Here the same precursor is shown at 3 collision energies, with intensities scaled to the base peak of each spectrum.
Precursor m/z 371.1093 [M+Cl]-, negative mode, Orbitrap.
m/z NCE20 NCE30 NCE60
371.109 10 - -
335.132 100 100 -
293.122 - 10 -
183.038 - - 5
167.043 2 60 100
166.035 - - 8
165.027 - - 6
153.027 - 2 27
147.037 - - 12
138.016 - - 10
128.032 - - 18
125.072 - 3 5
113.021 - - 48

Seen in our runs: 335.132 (C16H17F2N4O2-) tops the low-energy scan, 167.043 (C8H5F2N2-) tops the high-energy scan.
{"fragments": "335.132 C16H17F2N4O2-, 167.043 C8H5F2N2-, 153.027 C7H3F2N2-, 147.037 C8H4FN2-, 138.016 C7H2F2N-", "formula": "C16H18F2N4O2", "smiles": "CC(=O)N1CCC(NC(=O)Cn2cnc3cc(F)c(F)cc32)CC1"}
